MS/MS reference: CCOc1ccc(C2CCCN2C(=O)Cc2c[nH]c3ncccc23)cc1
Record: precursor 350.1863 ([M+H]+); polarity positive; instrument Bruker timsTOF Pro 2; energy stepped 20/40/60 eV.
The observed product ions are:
strong (>30%): 131.0606 [C8H7N2+] 350.1881 [C21H24N3O2+]
medium (5-30%): 133.0746 [C8H9N2+] 147.0807 [C10H11O+] 159.0556 [C9H7N2O+] 190.1229 [C12H16NO+]
weak (<5%): 91.0549 [C7H7+] 104.0500 107.0495 [C7H7O+] 145.0658 [C10H9O+] 162.0915 [C10H12NO+] 175.1117 [C12H15O+]
